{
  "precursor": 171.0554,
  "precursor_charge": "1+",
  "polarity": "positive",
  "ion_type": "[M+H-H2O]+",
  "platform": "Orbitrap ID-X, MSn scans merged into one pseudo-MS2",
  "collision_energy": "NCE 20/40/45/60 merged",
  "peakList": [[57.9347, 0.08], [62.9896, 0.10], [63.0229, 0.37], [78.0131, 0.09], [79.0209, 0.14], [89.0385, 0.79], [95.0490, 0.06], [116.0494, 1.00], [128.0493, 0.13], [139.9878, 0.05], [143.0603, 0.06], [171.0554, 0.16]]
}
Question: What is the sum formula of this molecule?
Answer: C10H8N2O2
Question: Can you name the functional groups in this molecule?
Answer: carboxylic acid; benzene ring; imidazole
Question: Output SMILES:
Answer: O=C(O)c1cnc(-c2ccccc2)[nH]1
